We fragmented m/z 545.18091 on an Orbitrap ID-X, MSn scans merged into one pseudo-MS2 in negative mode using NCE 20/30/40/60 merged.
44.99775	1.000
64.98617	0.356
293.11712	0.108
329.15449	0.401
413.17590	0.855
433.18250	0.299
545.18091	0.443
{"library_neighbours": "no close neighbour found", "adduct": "[M+HCOO]-", "formula": "C25H31F3O5S", "fragments": "64.98617 CH2FS-, 44.99775 CHO2-", "class": "Lipids and lipid-like molecules > Steroids and steroid derivatives > Steroid esters", "groups": "ester; ketone; alcohol; thioether; steroid-type tetracycle", "name": "Fluticasone propionate", "smiles": "CCC(=O)OC1(C(=O)SCF)C(C)CC2C3CC(F)C4=CC(=O)C=CC4(C)C3(F)C(O)CC21C"}
